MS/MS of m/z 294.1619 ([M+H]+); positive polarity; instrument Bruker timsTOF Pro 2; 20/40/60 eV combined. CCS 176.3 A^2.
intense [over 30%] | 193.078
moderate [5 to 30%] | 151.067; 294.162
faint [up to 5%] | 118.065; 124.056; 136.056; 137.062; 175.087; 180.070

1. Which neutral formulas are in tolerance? C15H20FN3O2 (+2.3 ppm), C13H25FNO3P (-3.4 ppm), C14H25ClFNO2 (-4.0 ppm), C10H21ClFN7 (+5.2 ppm); 14 CHNOPSFCl formulas within 10 ppm
2. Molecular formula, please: C15H20FN3O2
3. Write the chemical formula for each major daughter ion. 193.078 C10H10FN2O+, 180.070 C9H9FN2O+, 151.067 C8H8FN2+
4. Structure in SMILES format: CCC(C)NC(=O)CNc1cc2c(cc1F)NC(=O)CC2
